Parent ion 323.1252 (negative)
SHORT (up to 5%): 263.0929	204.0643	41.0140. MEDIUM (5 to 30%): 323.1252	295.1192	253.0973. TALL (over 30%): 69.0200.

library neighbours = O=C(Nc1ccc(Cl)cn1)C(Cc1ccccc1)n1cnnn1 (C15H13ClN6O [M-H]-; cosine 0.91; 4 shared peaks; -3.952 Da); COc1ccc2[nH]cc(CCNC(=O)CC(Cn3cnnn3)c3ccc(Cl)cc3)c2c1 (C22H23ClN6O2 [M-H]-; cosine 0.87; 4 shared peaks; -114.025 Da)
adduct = [M-H]-
formula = C16H16N6O2
rdbe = 12
smiles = COc1ncccc1NC(=O)C(Cc1ccccc1)n1cnnn1
instrument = Orbitrap ID-X
collision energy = NCE 15%
